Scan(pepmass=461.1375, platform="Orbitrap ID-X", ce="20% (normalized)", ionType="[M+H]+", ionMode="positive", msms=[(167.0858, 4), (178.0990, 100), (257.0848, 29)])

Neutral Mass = 460.1304
Candidate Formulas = C22H24N2O7S (-0.4 ppm), C19H26Cl2F4N2O2 (-1.1 ppm), C15H22ClFN10O2S (-4.0 ppm), C15H28Cl2FN6O3P (-4.2 ppm); 172 CHNOPSFCl formulas within 5 ppm
Formula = C22H24N2O7S
Fragments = 257.0848 C12H17O4S+; 178.0990 C11H14O2+
Class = Isoindoles and derivatives / Isoindolines
Groups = amide, imide, sulfone, methoxy, benzene ring
Name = Apremilast
Smiles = CCOc1cc(C(CS(C)(=O)=O)N2C(=O)c3cccc(NC(C)=O)c3C2=O)ccc1OC
